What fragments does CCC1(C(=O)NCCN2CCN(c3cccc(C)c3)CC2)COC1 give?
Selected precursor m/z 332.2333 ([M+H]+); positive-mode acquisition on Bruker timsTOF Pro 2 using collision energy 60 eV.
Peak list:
# Tall (above 30% of base peak)
126.0918 [C7H12NO+]
# Medium (5-30%)
83.0492 [C5H7O+], 134.0967 [C9H12N+]
# Short (below 5%)
91.0544 [C7H7+], 118.0653 [C8H8N+], 119.0726 [C8H9N+]
